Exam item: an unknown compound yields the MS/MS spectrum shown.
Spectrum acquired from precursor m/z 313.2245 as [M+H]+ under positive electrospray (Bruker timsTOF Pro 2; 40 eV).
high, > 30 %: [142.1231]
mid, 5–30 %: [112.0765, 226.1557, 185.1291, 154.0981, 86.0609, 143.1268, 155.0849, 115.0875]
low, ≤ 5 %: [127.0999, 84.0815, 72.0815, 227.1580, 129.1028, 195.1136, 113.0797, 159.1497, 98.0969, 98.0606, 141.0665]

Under [M+H]+, neutral M equals 313.2245 - 1.0073 = 312.2172 Da.
The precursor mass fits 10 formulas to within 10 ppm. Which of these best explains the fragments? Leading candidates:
C15H28N4O3 +3.5 ppm, 92%
C9H29N8O2P +6.8 ppm, 68%
C10H26F2N8O -8.1 ppm, 68%
C20H28N2O -9.4 ppm, 75%
The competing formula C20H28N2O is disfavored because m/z 226.1557, explained by C15H28N4O3 as C11H20N3O2+, is not a subformula ion of it.
Final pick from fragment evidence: C15H28N4O3, at +3.5 ppm, RDBE 4.
With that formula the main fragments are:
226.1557 C11H20N3O2+, loss of morpholine (C4H9NO)
185.1291 C9H17N2O2+, loss of C6H12N2O
154.0981 C7H12N3O+, loss of C8H17NO2
142.1231 C8H16NO+, loss of C7H13N3O2
115.0875 C5H11N2O+, loss of C10H18N2O2
112.0765 C6H10NO+, loss of C9H19N3O2
86.0609 C4H8NO+, loss of C11H21N3O2
84.0815 C5H10N+, loss of C10H19N3O3; tetrahydropyridinium (piperidine type)
Cleaved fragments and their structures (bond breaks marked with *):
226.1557 *CC(C)(C)NC(=O)NC1CCC(=O)N(C)C1
185.1291 *C(=O)NC(C)(C)CN1CCOCC1
142.1231 *C(C)(C)CN1CCOCC1
115.0875 *CC(C)(C)NC(=O)N*
Annotated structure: 1-[2-methyl-1-(morpholin-4-yl)propan-2-yl]-3-(1-methyl-6-oxopiperidin-3-yl)urea (C15H28N4O3), CN1CC(NC(=O)NC(C)(C)CN2CCOCC2)CCC1=O
